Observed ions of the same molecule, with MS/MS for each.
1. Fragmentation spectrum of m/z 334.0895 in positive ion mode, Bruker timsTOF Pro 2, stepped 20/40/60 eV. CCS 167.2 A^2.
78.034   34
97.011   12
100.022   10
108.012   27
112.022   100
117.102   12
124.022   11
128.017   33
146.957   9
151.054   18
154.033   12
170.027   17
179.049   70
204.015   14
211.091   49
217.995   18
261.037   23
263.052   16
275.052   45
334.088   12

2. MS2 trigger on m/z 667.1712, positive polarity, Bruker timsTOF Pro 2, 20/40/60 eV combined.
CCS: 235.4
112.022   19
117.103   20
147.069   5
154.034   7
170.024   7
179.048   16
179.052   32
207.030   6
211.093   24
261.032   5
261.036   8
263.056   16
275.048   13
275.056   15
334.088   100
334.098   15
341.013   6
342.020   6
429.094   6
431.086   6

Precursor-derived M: 333.0822 from 334.0895 as [M+H]+, 333.0820 from 667.1712 as [2M+H]+.
{"formula": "C12H19N3O4S2", "fragments": "from the [2M+H]+ precursor, 334.088 C12H20N3O4S2+; 261.036 C9H13N2O3S2+; 179.048 C5H11N2O3S+; 117.103 C5H13N2O+; 112.022 C5H6NS+", "smiles": "CC(=O)NCc1ccc(S(=O)(=O)N(C)CC(=O)N(C)C)s1", "name": "N,N-dimethyl-2-[N-methyl-5-(acetamidomethyl)thiophene-2-sulfonamido]acetamide"}
